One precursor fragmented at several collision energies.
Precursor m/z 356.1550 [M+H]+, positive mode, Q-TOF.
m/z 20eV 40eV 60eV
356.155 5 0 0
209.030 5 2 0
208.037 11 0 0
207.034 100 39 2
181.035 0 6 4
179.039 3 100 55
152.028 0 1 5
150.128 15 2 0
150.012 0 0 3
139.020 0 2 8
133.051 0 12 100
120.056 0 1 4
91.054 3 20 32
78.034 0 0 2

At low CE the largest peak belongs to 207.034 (C8H7N4OS+); by high CE, 133.051 (C6H5N4+) is largest.
1. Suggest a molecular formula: C18H21N5OS
2. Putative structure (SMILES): c1(SCC(=O)N(Cc2ccccc2)C(C)C)ncnc2c1cnn2C
3. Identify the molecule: N-benzyl-2-({1-methyl-1H-pyrazolo[3,4-d]pyrimidin-4-yl}sulfanyl)-N-(propan-2-yl)acetamide
